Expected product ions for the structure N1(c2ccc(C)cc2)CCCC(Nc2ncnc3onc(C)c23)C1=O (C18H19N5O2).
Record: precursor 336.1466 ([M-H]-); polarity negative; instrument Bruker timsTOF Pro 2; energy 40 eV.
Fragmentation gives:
```
[187.060, 100]
[216.064, 85]
[174.055, 71]
[131.062, 60]
[148.028, 43]
[201.042, 43]
[149.035, 39]
[161.047, 25]
[264.090, 21]
[145.015, 19]
[105.044, 17]
[175.038, 16]
```
Ion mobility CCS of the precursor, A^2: 194.6
